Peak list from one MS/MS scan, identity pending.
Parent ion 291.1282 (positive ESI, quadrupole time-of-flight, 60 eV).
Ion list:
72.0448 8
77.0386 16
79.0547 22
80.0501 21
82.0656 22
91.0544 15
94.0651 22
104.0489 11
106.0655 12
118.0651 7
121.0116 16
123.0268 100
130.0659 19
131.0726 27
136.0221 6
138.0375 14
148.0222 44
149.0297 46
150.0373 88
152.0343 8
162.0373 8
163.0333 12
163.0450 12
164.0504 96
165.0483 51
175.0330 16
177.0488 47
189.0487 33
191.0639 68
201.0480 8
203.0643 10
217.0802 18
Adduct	[M+H]+
Formula	C14H18N4OS
Smiles	Cc1cccc2nc(N3CCN(CC(N)=O)CC3)sc12
